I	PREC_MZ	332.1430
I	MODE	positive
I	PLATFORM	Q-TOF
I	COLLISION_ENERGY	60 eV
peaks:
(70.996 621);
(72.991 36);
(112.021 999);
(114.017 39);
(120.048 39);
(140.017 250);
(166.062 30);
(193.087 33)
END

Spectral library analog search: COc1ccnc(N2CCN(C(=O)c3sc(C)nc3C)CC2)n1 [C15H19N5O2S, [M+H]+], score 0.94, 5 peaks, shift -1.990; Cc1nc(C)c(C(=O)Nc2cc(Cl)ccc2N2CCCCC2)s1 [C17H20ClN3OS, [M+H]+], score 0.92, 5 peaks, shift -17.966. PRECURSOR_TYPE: [M+H]+. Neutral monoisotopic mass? 331.1354. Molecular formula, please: C17H21N3O2S. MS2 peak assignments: 140.017 C6H6NOS+, 112.021 C5H6NS+. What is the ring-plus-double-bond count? 9. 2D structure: COc1ccccc1N1CCN(C(=O)c2sc(C)nc2C)CC1.
